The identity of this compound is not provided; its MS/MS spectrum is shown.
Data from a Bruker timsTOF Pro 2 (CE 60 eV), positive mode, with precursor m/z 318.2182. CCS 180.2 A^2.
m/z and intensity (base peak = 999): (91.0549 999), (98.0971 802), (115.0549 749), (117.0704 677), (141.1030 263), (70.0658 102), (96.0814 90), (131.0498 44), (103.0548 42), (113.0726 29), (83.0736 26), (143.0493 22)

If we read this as [M+H]+, the neutral should be 318.2182 - 1.0073 = 317.2109 Da.
Only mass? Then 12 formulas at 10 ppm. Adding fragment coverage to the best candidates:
C11H27N9S -0.3 ppm, 52%
C18H27N3O2 +1.9 ppm, 99%
C11H24FN9O +6.7 ppm, 59%
C13H25F2N7 -9.5 ppm, 52%
Fragment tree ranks C18H27N3O2 first (+1.9 ppm, RDBE 7).
Identify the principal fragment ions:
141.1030 C7H13N2O+, loss of C11H15NO
117.0704 C9H9+, loss of C9H19N3O2
115.0549 C9H7+, loss of C9H21N3O2
98.0971 C6H12N+, loss of C12H16N2O2
91.0549 C7H7+, loss of C11H21N3O2; benzyl/tropylium
Everything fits 2-benzyl-N-(1-methylpiperidin-4-yl)morpholine-4-carboxamide, C18H27N3O2, SMILES CN1CCC(NC(=O)N2CCOC(Cc3ccccc3)C2)CC1.
